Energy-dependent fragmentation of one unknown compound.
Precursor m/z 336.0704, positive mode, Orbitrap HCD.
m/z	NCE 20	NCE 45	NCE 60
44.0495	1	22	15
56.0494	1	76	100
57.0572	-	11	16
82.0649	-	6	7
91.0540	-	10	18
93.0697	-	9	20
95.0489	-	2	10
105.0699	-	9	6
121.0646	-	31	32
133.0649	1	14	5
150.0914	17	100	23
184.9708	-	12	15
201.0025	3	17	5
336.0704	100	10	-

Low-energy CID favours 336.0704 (C15H19BrN3O+), whereas high-energy CID favours 56.0494 (C3H6N+).
Which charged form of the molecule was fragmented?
[M+H]+
Which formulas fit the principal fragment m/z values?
201.0025 C7H10BrN2+, 184.9708 C6H6BrN2+, 150.0914 C9H12NO+, 133.0649 C9H9O+, 121.0646 C8H9O+, 95.0489 C6H7O+, 93.0697 C7H9+, 91.0540 C7H7+
MolecularFormula:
C15H18BrN3O
Can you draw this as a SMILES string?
Brc1cnn(CC2CN(CCOc3ccccc3)C2)c1
Proper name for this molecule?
4-bromo-1-{[1-(2-phenoxyethyl)azetidin-3-yl]methyl}-1H-pyrazole
